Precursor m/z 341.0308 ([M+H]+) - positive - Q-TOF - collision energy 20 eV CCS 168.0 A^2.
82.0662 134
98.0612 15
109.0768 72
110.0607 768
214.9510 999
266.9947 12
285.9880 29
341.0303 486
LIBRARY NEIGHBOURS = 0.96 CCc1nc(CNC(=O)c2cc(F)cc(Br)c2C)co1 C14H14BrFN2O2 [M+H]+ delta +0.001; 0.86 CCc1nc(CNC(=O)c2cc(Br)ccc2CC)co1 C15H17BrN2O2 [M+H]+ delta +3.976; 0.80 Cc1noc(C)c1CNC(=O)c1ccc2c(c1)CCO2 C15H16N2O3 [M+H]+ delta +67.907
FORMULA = C14H14BrFN2O2
FRAGMENTS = 214.9510 C8H5BrFO+; 82.0662 C5H8N+
SMILES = CCc1nc(CNC(=O)c2c(F)ccc(Br)c2C)co1
